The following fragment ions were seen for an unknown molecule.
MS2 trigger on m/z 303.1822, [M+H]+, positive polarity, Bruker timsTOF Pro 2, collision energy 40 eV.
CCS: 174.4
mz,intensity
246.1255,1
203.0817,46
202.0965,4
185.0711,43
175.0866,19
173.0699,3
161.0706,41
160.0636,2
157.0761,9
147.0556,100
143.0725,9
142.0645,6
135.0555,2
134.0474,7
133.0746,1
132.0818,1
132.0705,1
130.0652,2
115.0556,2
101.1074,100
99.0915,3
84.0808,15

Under [M+H]+, neutral M equals 303.1822 - 1.0073 = 302.1749 Da.
10 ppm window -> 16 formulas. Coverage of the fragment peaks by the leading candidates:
C8H24ClFN8O +1.2 ppm, 47%
C16H22N4O2 +2.1 ppm, 99%
C11H23ClN8 +5.0 ppm, 91%
C9H19FN10O +7.2 ppm, 54%
Assigned: C16H22N4O2; ppm error +2.1; rings + double bonds 8.
Diagnostic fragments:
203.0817 C11H11N2O2+, loss of C5H12N2
185.0711 C11H9N2O+, loss of C5H14N2O
161.0706 C9H9N2O+, loss of C7H14N2O
147.0556 C8H7N2O+, loss of C8H16N2O
101.1074 C5H13N2+, loss of C11H10N2O2
Structural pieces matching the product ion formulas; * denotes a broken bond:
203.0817 *C(=O)CCCc1ccc2[nH]c(=O)[nH]c2c1
161.0706 *CCc1ccc2[nH]c(=O)[nH]c2c1
147.0556 *Cc1ccc2[nH]c(=O)[nH]c2c1
101.1074 *N1CCNCC1C
We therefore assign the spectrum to CC1CNCCN1C(=O)CCCc1ccc2[nH]c(=O)[nH]c2c1, a compound of formula C16H22N4O2.
